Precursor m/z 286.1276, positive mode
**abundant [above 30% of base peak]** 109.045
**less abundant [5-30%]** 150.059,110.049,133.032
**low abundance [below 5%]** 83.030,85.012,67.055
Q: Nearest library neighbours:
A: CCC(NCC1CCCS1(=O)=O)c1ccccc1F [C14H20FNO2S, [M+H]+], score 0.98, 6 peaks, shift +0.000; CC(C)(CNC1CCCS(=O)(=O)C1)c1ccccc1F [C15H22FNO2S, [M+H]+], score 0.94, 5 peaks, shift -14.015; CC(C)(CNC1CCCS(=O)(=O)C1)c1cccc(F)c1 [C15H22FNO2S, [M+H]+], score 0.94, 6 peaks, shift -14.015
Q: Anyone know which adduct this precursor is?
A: [M+H]+
Q: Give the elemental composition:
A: C14H20FNO2S
Q: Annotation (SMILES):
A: CC(Cc1ccccc1F)NCC1CCCS1(=O)=O
Q: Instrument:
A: Bruker timsTOF Pro 2
Q: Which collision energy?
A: 40 eV
Q: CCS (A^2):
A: 161.9
